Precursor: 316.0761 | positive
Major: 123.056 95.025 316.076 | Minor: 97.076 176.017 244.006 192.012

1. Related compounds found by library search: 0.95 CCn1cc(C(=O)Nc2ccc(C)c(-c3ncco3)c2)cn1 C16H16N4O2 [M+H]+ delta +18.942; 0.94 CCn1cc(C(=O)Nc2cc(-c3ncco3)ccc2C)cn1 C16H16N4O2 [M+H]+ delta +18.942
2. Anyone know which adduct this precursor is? [M+H]+
3. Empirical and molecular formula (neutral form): C15H13N3O3S
4. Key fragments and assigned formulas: 123.056 C6H7N2O+, 95.025 C4H3N2O+
5. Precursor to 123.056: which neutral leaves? C9H7NO2S
6. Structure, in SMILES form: s1c(C(=O)O)cc2cc(NC(=O)c3cnn(CC)c3)ccc12
7. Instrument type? Bruker timsTOF Pro 2
8. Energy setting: stepped 20/40/60 eV
9. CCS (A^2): 177.7
